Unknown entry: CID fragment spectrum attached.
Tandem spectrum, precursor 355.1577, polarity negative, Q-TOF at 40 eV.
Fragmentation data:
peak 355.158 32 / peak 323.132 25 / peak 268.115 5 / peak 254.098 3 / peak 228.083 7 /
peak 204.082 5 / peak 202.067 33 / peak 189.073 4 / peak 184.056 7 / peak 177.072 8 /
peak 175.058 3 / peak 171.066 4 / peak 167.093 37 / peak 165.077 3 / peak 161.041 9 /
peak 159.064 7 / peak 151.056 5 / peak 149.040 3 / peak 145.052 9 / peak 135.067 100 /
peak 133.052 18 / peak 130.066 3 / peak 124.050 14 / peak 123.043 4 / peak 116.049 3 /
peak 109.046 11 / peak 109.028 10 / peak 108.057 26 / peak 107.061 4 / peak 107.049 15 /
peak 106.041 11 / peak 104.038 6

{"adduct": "[M-H]-", "formula": "C19H21FN4O2", "smiles": "COC1CN(Cc2ccc(-c3ccc(F)cc3C)o2)CC1c1c[nH]nn1"}
